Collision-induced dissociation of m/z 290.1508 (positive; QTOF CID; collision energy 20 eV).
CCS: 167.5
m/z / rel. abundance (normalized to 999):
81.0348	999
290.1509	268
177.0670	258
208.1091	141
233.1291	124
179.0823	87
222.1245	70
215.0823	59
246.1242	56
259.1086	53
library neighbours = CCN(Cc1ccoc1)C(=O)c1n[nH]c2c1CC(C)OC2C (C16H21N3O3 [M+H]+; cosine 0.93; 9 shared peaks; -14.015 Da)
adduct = [M+H]+
neutral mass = 289.1426
formula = C15H19N3O3
fragments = 259.1086 C14H15N2O3+; 246.1242 C13H16N3O2+; 222.1245 C11H16N3O2+; 215.0823 C12H11N2O2+; 208.1091 C10H14N3O2+; 179.0823 C9H11N2O2+; 177.0670 C9H9N2O2+; 81.0348 C5H5O+
smiles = CC1Cc2c(C(=O)N(C)Cc3ccoc3)n[nH]c2C(C)O1
